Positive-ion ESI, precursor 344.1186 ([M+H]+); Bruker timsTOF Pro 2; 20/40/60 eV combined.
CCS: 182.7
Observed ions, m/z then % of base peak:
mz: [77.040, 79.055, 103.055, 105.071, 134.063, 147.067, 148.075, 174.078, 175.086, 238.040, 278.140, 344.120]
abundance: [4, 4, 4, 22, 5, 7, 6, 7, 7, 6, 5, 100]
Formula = C16H17N5O2S
Rdbe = 11
Groups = aniline nitrogen, sulfonamide, benzene ring, pyrazole, pyrimidine
Smiles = Cc1ccc(C)c(S(=O)(=O)Nc2nccc(-c3cnn(C)c3)n2)c1
